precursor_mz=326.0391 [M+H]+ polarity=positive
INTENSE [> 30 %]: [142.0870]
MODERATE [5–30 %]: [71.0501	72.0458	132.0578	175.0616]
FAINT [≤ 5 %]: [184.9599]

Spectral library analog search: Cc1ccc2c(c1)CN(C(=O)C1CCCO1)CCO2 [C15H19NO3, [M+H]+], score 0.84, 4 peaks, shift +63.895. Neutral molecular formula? C14H16BrNO3. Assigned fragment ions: 142.0870 C7H12NO2+; 72.0458 C3H6NO+; 71.0501 C4H7O+. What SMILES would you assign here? O=C(C1CCCO1)N1CCOc2cc(Br)ccc2C1. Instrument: Bruker timsTOF Pro 2. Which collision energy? 40 eV. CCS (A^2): 164.1.
